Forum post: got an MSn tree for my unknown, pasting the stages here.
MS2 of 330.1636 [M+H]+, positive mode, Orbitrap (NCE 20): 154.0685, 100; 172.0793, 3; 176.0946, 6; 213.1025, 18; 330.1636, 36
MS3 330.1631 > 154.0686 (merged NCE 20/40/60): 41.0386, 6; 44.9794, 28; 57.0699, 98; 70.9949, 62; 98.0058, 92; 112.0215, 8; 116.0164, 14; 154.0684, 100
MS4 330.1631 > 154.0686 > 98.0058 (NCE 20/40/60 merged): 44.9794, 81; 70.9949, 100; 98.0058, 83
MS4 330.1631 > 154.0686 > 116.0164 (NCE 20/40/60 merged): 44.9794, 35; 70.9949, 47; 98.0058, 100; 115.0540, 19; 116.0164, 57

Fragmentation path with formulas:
C18H24N3OS+ -(C10H12N2O)-> C8H12NS+ -(C4H8)-> C4H4NS+
{"formula": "C18H23N3OS", "smiles": "CC(C)(C)c1nc(CNc2ccc3c(c2)CCCC(=O)N3)cs1"}
